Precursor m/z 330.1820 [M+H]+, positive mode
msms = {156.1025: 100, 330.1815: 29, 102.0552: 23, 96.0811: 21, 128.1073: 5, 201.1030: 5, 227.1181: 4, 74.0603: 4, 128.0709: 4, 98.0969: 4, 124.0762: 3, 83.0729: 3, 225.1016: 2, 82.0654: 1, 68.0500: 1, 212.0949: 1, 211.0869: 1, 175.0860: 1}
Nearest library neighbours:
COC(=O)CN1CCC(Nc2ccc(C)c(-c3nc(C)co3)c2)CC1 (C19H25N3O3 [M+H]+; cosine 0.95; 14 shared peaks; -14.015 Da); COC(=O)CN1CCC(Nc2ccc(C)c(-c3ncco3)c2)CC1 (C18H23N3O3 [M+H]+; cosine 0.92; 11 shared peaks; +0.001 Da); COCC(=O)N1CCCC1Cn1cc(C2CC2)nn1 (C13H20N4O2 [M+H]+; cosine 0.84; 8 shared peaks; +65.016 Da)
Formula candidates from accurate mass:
C10H25ClFN7O2 (+1.5 ppm), C18H23N3O3 (+2.4 ppm), C15H24F5NO (-9.4 ppm); 36 CHNOPSFCl formulas within 10 ppm
Provide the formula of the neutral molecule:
C18H23N3O3
Any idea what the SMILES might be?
COC(=O)CN1CCC(Nc2cc(-c3ncco3)ccc2C)CC1
Which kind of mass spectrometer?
Bruker timsTOF Pro 2
CE:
stepped 20/40/60 eV
CCS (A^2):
178.4
